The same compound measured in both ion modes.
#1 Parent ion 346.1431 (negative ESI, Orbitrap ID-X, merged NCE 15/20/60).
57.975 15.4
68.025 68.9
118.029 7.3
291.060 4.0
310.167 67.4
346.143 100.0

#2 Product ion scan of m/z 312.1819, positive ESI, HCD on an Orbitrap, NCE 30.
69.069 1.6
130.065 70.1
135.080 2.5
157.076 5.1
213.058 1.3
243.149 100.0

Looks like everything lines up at 311.1737 from 346.1431 as [M+Cl]-; 311.1746 from 312.1819 as [M+H]+ neutral.
Formula	C17H21N5O
Fragments	from the [M+H]+ precursor, 243.149 C15H19N2O+, 157.076 C10H9N2+, 130.065 C9H8N+
Smiles	CC(C)C(Cn1ccnn1)NC(=O)Cn1ccc2ccccc21
